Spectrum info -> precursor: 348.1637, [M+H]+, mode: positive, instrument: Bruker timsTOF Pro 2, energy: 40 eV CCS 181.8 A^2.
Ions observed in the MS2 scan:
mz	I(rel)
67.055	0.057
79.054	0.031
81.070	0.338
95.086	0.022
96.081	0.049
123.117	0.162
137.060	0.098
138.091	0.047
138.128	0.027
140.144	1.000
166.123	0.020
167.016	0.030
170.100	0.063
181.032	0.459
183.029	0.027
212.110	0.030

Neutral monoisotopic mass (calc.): 347.1555
Formula, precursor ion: C19H26NO3S+
Give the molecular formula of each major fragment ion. 181.032 C9H9O2S+, 170.100 C9H16NS+, 140.144 C9H18N+, 137.060 C8H9O2+, 123.117 C9H15+, 96.081 C6H10N+, 81.070 C6H9+, 67.055 C5H7+
How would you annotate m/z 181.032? C9H9O2S+
Going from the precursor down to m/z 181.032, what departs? C10H17NO
Which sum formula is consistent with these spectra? C19H25NO3S
In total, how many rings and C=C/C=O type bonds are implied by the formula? 8
Q: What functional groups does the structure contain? amide, thioether, benzene ring, piperidine
Translate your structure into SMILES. O=C(CSc1ccc2c(c1)OCCO2)N1CCCC2CCCCC21
